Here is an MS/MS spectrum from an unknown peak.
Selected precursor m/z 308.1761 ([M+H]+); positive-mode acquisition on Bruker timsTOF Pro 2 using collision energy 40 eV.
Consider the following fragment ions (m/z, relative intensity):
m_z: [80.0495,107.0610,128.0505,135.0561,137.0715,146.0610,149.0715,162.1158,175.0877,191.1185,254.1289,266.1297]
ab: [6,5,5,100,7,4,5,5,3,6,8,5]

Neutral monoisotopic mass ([M+H]+): 308.1761 - 1.0073 = 307.1688 Da
Tolerance 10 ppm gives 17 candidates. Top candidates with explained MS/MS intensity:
C11H23ClFN7 +0.2 ppm, 94%
C19H21N3O +1.2 ppm, 100%
C16H22FN3O2 -2.5 ppm, 92%
C16H25N3OS -9.8 ppm, 92%
Most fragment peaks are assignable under C19H21N3O, so it is kept (+1.2 ppm, RDBE 11).
Interpretation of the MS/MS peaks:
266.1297 C16H16N3O+, loss of C3H6
254.1289 C15H16N3O+, loss of C4H6
191.1185 C11H15N2O+, loss of C8H7N
162.1158 C10H14N2+, loss of C9H8NO
137.0715 C7H9N2O+, loss of C12H13N
135.0561 C7H7N2O+, loss of C12H15N
80.0495 C5H6N+, loss of C14H16N2O
For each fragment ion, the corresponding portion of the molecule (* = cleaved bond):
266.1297 *CN(C)c1ccc(C(=O)N2CCc3ccccc32)cn1
254.1289 *N(C)c1ccc(C(=O)N2CCc3ccccc32)cn1
191.1185 *C(=O)c1ccc(N(C)CC2CC2)nc1
162.1158 *c1ccc(N(C)CC2CC2)nc1
What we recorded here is N-(cyclopropylmethyl)-5-(2,3-dihydro-1H-indole-1-carbonyl)-N-methylpyridin-2-amine, with formula C19H21N3O and SMILES CN(CC1CC1)c1ccc(C(=O)N2CCc3ccccc32)cn1.
